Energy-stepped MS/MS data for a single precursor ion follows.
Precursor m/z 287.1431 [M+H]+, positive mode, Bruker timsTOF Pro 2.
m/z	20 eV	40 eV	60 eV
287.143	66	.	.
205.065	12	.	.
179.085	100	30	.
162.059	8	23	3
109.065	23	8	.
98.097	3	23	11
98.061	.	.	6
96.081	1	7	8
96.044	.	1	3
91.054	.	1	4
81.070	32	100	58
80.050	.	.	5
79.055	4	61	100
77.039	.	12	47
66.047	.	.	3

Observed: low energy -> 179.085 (C6H15N2O2S+) base peak; high energy -> 79.055 (C6H7+) base peak.
fragments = 205.065 C7H13N2O3S+; 179.085 C6H15N2O2S+; 162.059 C6H12NO2S+; 109.065 C7H9O+; 98.097 C6H12N+; 81.070 C6H9+; 79.055 C6H7+; 77.039 C6H5+
formula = C13H22N2O3S
name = {1-[(1R,2S)-[1,1'-bi(cyclopropane)]-2-carbonyl]piperidin-3-yl}methanesulfonamide
smiles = NS(=O)(=O)CC1CCCN(C(=O)C2CC2C2CC2)C1
